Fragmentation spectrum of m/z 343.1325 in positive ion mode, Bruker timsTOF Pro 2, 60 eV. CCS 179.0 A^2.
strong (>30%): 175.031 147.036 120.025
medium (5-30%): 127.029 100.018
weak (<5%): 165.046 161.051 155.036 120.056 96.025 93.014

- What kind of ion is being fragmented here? [M+H]+
- Neutral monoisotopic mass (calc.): 342.1241
- Possible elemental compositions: C16H15FN6O2 (+3.4 ppm), C12H20F2N2O7 (+4.0 ppm), C11H22N2O10 (-6.5 ppm); 74 CHNOPSFCl formulas within 10 ppm
- Give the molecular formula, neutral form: C16H15FN6O2
- Major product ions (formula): 175.031 C9H4FN2O+, 147.036 C8H4FN2+, 127.029 C8H3N2+
- Connectivity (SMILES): COC1CC(c2ncn[nH]2)N(C(=O)c2cc3nccnc3cc2F)C1
- Name: 6-fluoro-7-[(2S,4R)-4-methoxy-2-(1H-1,2,4-triazol-5-yl)pyrrolidine-1-carbonyl]quinoxaline
